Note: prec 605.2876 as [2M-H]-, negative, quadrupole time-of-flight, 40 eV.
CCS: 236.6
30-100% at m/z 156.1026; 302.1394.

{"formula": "C17H21NO4", "groups": "carboxylic acid, amide, benzene ring, piperidine", "name": "3-[1-(2,3-dihydro-1-benzofuran-3-carbonyl)piperidin-3-yl]propanoic acid", "smiles": "O=C(O)CCC1CCCN(C(=O)C2COc3ccccc32)C1"}
